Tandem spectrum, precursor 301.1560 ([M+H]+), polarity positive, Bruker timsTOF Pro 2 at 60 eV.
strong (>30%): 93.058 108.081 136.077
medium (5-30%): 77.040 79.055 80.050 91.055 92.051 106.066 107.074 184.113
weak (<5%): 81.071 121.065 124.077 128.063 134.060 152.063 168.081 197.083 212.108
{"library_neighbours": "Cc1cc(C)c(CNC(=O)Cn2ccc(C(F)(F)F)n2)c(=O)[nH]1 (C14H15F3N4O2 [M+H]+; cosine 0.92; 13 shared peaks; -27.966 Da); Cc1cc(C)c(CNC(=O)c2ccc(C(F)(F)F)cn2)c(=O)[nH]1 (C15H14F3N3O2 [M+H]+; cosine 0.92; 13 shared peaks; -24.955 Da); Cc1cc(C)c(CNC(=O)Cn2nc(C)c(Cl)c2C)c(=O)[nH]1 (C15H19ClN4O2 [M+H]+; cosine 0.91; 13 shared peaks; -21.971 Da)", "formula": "C17H20N2O3", "fragments": "136.077 C8H10NO+; 108.081 C7H10N+; 107.074 C7H9N+; 106.066 C7H8N+; 93.058 C6H7N+", "diagnostic_ions": "91.055 = benzyl/tropylium; 77.040 = phenyl", "groups": "amide, methoxy, benzene ring, pyridine", "smiles": "COC(C(=O)NCc1c(C)cc(C)[nH]c1=O)c1ccccc1"}
